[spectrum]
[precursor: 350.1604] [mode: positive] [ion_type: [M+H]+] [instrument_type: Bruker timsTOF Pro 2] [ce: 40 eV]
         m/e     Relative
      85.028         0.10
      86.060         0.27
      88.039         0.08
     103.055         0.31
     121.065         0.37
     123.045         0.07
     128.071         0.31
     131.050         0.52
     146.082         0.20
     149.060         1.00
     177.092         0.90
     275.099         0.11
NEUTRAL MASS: 349.1525
PRECURSOR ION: C18H24NO6+
FRAGMENTS: 177.092 C11H13O2+; 149.060 C9H9O2+; 131.050 C9H7O+; 121.065 C8H9O+; 103.055 C8H7+
FORMULA: C18H23NO6
RDBE: 8
GROUPS: carboxylic acid, amide, benzene ring, morpholine
SMILES: CCOc1cccc2c1OCC(C(=O)N1CCOC(CC(=O)O)C1)C2
